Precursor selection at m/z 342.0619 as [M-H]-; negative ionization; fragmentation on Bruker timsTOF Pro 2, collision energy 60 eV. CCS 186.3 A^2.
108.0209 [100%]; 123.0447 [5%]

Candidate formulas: C15H15F2NO4S (+0.6 ppm), C11H14F4N3O3P (-5.0 ppm), C12H15FN5O2PS (+6.9 ppm), C12H17Cl2F2N3O2 (+7.5 ppm); 88 CHNOPSFCl formulas within 10 ppm. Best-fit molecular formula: C15H15F2NO4S. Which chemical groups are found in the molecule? methoxy, sulfonamide, benzene ring, aryl fluoride. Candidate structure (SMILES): COc1ccccc1OCCNS(=O)(=O)c1cc(F)cc(F)c1.
